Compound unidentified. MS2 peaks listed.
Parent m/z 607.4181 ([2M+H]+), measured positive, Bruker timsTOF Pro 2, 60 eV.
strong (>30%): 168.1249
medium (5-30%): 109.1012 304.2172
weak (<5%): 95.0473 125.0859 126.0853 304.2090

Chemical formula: C16H25N5O
Substructures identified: amide, piperazine
Structure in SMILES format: Cc1n[nH]c(N2CCN(C(=O)CC3CC4CCC3C4)CC2)n1
